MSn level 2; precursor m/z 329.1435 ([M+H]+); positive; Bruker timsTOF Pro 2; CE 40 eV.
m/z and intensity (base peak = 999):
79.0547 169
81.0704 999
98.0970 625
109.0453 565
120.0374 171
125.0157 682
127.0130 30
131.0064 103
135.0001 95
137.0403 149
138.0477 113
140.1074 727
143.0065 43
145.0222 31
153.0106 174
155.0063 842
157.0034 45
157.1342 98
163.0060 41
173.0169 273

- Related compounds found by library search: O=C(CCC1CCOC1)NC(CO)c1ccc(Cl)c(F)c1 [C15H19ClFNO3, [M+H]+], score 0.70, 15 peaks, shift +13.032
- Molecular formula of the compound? C16H22ClFN2O2
- Which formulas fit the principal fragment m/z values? 155.0063 C8H5ClF+, 140.1074 C8H14NO+, 125.0157 C7H6Cl+, 98.0970 C6H12N+, 81.0704 C6H9+
- Elucidated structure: CC(=O)NC1CCC(NC(CO)c2ccc(Cl)c(F)c2)CC1
